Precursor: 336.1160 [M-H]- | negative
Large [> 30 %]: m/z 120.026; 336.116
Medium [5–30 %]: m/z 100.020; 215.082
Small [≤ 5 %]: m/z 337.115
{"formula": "C19H16FN3O2", "fragments": "215.082 C12H11N2O2-, 120.026 C7H3FN-, 100.020 C7H2N-", "smiles": "N#Cc1ccc(F)c(C(=O)NC2CCC(=O)NC2c2ccccc2)c1", "instrument": "Bruker timsTOF Pro 2", "collision_energy": "20 eV", "ccs": "180.9"}
